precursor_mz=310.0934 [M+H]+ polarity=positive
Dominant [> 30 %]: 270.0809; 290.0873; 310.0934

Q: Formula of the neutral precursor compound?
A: C13H13F2N5S
Q: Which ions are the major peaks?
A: 290.0873 C13H13FN5S+; 270.0809 C13H12N5S+
Q: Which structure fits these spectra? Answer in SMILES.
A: CCc1cc2c(Nc3cnn(C)c3C(F)F)ncnc2s1
Q: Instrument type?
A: Orbitrap ID-X
Q: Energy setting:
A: NCE 20%
